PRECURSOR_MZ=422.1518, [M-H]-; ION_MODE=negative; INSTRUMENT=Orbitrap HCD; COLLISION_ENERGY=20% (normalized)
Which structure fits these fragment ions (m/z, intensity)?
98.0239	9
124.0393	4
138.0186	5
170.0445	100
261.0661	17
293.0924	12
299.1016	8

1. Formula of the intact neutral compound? C23H22FN3O4
2. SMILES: COC(=O)C(Cc1c[nH]c2ccccc12)NC(=O)C1CC(=O)N(c2ccccc2F)C1
3. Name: EiM08-09419
